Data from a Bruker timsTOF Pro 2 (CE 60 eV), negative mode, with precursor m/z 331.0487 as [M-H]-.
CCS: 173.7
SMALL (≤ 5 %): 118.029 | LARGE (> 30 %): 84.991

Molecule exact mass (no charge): 332.0555. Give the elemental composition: C12H11F3N4O2S. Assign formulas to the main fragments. 84.991 CF3O-. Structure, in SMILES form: CN(Cc1ccc(OC(F)(F)F)cc1)C(=O)Nc1nncs1.
